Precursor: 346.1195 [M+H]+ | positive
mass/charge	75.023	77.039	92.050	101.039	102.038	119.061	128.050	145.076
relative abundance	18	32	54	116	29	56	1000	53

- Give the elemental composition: C20H15N3O3
- Neutral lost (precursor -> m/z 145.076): C11H7NO3
- Compute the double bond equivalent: 15
- What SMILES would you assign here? Cc1ccc2nc(COC(=O)c3ccc4ccccc4n3)cc(=O)n2c1
- Which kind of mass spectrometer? Bruker timsTOF Pro 2
- Collision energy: 60 eV
- Collision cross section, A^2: 180.4
